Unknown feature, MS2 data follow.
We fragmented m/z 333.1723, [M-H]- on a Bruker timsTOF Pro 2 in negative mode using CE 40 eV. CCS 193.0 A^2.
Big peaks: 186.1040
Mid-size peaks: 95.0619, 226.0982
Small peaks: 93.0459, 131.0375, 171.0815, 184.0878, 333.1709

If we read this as [M-H]-, the neutral should be 333.1723 + 1.0073 = 334.1796 Da.
Of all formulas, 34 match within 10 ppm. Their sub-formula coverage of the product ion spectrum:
C20H22N4O +0.6 ppm, 100%
C10H20F2N10O +1.8 ppm, 100%
C13H19FN10 +5.3 ppm, 100%
Coverage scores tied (C20H22N4O, C13H19FN10); formula set to C20H22N4O (+0.6 ppm, RDBE 12).
Observed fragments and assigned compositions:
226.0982 C13H12N3O-, loss of C7H9N
186.1040 C11H12N3-, loss of C9H9NO
184.0878 C11H10N3-, loss of C9H11NO
95.0619 C5H7N2-, loss of C15H14N2O
93.0459 C5H5N2-, loss of C15H16N2O
Spectrum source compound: n1ccc(C(C)CC(=O)Nc2cccc(-n3nc(C)cc3C)c2)cc1, C20H22N4O.
